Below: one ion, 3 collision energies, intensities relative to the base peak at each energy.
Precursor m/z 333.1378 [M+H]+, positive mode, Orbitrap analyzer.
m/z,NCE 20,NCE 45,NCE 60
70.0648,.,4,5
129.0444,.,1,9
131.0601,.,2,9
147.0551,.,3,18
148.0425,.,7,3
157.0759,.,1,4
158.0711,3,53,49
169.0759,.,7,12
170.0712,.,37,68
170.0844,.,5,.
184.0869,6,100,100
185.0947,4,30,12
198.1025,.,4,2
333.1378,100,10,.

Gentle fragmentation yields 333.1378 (C16H21N4O2S+) as the main ion, while stronger fragmentation makes 184.0869 (C11H10N3+) the main ion.
Question: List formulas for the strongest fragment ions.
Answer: 185.0947 C11H11N3+, 184.0869 C11H10N3+, 170.0712 C10H8N3+, 169.0759 C11H9N2+, 158.0711 C9H8N3+
Question: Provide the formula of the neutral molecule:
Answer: C16H20N4O2S
Question: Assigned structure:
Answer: CN(CC1CN(c2cnc3ccccc3n2)C1)S(=O)(=O)C1CC1
